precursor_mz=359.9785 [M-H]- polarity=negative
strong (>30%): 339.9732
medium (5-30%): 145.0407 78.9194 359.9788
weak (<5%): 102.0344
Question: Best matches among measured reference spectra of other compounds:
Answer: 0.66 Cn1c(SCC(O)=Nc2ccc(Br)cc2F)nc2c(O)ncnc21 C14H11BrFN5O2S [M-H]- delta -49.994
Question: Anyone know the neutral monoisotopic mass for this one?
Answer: 360.9862
Question: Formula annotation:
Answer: C15H9BrFN3O2
Question: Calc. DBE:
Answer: 12
Question: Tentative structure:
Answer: O=C(Nc1ccc(Br)cc1F)c1n[nH]c(=O)c2ccccc12
Question: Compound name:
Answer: N-(4-bromo-2-fluorophenyl)-4-oxo-3,4-dihydrophthalazine-1-carboxamide
Question: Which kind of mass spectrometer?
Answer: Bruker timsTOF Pro 2
Question: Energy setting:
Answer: stepped 20/40/60 eV
Question: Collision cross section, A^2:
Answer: 172.3
